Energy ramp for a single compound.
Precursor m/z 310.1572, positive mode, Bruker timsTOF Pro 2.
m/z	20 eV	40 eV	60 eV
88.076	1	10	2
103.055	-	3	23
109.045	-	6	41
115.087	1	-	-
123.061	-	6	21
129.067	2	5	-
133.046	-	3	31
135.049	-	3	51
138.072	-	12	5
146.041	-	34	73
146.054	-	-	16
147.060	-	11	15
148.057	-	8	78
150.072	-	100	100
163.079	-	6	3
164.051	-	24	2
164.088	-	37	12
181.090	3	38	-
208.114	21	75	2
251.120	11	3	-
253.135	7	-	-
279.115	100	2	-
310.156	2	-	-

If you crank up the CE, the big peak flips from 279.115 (C14H16FN2O3+) to 150.072 (C9H9FN+).
adduct	[M+H]+
fragments	279.115 C14H16FN2O3+; 251.120 C13H16FN2O2+; 208.114 C12H15FNO+; 181.090 C10H12FNO+; 164.088 C10H11FN+; 164.051 C9H7FNO+; 150.072 C9H9FN+; 148.057 C9H7FN+
formula	C15H20FN3O3
smiles	CNC(=O)NC(=O)C(C)N1CCOC(c2cccc(F)c2)C1
